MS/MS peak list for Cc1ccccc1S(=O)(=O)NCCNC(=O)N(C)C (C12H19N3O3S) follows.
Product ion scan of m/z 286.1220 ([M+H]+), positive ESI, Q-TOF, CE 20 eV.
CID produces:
115.087|1.000(C5H11N2O+)  286.123|0.949(C12H20N3O3S+)  241.065|0.904(C10H13N2O3S+)  155.017|0.775(C7H7O2S+)  91.055|0.413(C7H7+)  72.045|0.321(C3H6NO+)  197.075|0.128(C9H13N2OS+)  139.021|0.038(C7H7OS+)
CCS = 161.8
